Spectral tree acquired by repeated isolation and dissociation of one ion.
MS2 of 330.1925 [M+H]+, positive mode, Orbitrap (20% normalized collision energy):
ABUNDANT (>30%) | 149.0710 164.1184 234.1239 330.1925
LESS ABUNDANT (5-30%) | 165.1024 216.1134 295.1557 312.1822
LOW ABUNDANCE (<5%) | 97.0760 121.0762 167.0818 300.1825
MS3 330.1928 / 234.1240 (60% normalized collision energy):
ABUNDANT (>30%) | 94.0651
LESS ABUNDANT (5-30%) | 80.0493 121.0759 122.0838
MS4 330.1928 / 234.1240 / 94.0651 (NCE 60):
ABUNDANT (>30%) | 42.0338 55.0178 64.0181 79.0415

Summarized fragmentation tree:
C17H24N5O2+, minus C5H8N2 gives C12H16N3O2+, minus C6H8N2O2 gives C6H8N+
Give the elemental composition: C17H23N5O2. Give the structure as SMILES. Cc1c(C2OCCC2NC(=O)c2ccnc(N(C)C)c2)cnn1C.
